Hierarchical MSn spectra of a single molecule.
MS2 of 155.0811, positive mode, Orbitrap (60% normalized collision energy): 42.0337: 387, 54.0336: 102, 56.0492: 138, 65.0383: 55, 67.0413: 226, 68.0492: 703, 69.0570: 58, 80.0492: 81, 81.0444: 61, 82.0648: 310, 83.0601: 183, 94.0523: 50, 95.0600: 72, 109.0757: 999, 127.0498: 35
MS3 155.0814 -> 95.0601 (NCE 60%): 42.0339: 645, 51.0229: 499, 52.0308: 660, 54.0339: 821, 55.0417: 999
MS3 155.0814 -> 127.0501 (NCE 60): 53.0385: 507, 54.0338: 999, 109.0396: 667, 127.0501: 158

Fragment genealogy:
C7H11N2O2+ -(C2H4O2)-> C5H7N2+
C7H11N2O2+ -(C2H4)-> C5H7N2O2+
1. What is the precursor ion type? [M+H]+
2. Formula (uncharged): C7H10N2O2
3. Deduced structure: CC(C(=O)O)c1cnn(C)c1
